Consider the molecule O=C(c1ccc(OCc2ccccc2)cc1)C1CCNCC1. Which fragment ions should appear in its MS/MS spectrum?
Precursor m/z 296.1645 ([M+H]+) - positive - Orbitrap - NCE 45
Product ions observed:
296.1651	99	C19H22NO2+
278.1545	116	C19H20NO+
205.1097	321	C12H15NO2+
187.0991	110	C12H13NO+
186.0912	23	C12H12NO+
112.0753	181	C6H10NO+
94.0647	48	C6H8N+
91.0538	999	C7H7+
85.0882	29	C5H11N+
84.0803	213	C5H10N+
82.0647	26	C5H8N+
80.0490	85	C5H6N+
56.0492	35	C3H6N+
